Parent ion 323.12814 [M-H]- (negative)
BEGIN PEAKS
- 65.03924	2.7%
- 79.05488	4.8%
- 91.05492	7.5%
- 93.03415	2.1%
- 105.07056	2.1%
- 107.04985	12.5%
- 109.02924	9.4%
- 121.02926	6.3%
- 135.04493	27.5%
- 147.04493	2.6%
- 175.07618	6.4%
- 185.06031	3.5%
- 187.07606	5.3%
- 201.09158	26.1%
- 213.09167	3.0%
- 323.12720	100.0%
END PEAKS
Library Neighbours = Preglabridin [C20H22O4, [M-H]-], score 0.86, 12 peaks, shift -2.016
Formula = C20H20O4
Fragments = 201.09158 C13H13O2-; 187.07606 C12H11O2-; 175.07618 C11H11O2-; 135.04493 C8H7O2-; 121.02926 C7H5O2-; 109.02924 C6H5O2-; 107.04985 C7H7O-; 91.05492 C7H7-
Class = Pyranoisoflavonoids
Np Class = Shikimates and Phenylpropanoids; Isoflavonoids
Name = Glabridin
Smiles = c1(C2COc3c(ccc4c3C=CC(C)(C)O4)C2)ccc(O)cc1O
Instrument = Orbitrap ID-X
Collision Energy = stepped or merged NCE 20/45/60
